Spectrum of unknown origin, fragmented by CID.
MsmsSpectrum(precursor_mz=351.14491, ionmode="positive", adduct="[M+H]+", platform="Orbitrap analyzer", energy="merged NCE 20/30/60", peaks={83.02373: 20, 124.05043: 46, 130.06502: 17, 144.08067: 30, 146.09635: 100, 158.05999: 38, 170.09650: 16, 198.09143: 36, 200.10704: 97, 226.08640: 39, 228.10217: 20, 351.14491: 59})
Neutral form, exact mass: 350.1379. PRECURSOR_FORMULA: C19H19N4O3+. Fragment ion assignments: 200.10704 C13H14NO+, 198.09143 C13H12NO+, 158.05999 C10H8NO+, 146.09635 C10H12N+, 124.05043 C5H6N3O+. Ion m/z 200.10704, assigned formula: C13H14NO+. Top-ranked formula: C19H18N4O3. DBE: 13. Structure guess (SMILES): Cc1nc(-c2noc(C3CC(=O)N(c4ccc5c(c4)CCC5)C3)n2)co1.
